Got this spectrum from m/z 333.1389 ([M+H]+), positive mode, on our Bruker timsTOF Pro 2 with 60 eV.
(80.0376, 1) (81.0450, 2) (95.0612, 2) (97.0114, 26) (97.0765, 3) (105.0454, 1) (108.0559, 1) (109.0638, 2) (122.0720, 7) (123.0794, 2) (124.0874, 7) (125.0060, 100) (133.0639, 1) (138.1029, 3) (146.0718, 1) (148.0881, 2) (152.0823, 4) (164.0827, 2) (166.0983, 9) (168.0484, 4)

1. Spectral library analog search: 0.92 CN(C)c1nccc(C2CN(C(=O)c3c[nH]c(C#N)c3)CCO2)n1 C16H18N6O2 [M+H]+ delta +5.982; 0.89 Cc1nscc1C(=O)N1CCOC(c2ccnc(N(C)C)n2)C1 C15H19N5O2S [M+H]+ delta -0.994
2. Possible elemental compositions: C13H21FN4O3S (-0.7 ppm), C16H20N4O2S (+2.8 ppm), C23H21Cl (-4.7 ppm), C13H24N4O2S2 (-7.4 ppm); 64 CHNOPSFCl formulas within 10 ppm
3. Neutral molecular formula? C16H20N4O2S
4. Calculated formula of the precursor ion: C16H21N4O2S+
5. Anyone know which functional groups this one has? amide; morpholine; thiophene; pyrimidine
6. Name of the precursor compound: N,N-dimethyl-4-[4-(4-methylthiophene-3-carbonyl)morpholin-2-yl]pyrimidin-2-amine
7. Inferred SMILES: Cc1cscc1C(=O)N1CCOC(c2ccnc(N(C)C)n2)C1
